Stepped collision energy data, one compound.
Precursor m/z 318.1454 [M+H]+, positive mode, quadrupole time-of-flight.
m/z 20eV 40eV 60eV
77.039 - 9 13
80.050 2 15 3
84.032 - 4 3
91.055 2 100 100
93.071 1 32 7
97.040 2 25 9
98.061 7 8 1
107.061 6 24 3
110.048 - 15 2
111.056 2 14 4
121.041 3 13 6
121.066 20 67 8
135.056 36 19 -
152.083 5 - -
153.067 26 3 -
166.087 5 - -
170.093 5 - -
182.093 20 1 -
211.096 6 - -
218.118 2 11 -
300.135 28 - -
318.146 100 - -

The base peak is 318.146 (C16H20N3O4+) when the collision energy is low and 91.055 (C7H7+) when it is high.
- Annotate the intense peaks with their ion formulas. 300.135 C16H18N3O3+, 218.118 C13H16NO2+, 182.093 C8H12N3O2+, 153.067 C7H9N2O2+, 135.056 C7H7N2O+, 121.066 C8H9O+, 121.041 C6H5N2O+, 111.056 C5H7N2O+
- Assigned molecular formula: C16H19N3O4
- Enter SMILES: Cc1ccc(OCC(=O)NC2COCC2Oc2cn[nH]c2)cc1
- Proposed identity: 2-(4-methylphenoxy)-N-[(3S,4S)-4-(1H-pyrazol-4-yloxy)oxolan-3-yl]acetamide
